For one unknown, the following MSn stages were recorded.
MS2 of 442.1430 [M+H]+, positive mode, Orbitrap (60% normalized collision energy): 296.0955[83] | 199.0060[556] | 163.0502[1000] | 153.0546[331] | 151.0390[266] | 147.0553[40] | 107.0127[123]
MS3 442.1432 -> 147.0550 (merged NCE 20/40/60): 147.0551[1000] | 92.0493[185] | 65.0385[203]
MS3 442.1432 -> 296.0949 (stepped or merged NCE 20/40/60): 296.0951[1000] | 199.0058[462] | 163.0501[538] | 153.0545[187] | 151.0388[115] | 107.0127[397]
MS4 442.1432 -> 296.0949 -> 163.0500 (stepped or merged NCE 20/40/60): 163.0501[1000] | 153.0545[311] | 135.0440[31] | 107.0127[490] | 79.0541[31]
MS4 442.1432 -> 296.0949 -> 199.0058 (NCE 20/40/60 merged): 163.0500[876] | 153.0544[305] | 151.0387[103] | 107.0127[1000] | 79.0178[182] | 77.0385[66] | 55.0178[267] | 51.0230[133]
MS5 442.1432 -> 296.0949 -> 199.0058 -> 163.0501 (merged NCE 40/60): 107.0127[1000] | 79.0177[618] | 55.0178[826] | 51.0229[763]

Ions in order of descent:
C22H24N3O5S+ -(C14H17NO4S)-> C8H7N2O+
C22H24N3O5S+ -(C8H6N2O)-> C14H18NO4S+ -(C6H11N)-> C8H7O4S+
FORMULA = C22H23N3O5S
SMILES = O=c1c2ccccc2ncn1CC1CCN(S(=O)(=O)c2ccc3c(c2)OCCO3)CC1
